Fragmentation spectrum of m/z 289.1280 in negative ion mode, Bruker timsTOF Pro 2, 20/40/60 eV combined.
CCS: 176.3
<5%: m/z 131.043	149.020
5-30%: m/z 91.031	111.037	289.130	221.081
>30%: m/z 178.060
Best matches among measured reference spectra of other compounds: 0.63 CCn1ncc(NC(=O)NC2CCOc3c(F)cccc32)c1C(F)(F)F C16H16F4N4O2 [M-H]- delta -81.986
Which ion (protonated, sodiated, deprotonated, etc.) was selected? [M-H]-
Anyone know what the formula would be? C12H17F3N4O
Proposed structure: CCn1ncc(NC(=O)NC(C)C2CC2)c1C(F)(F)F
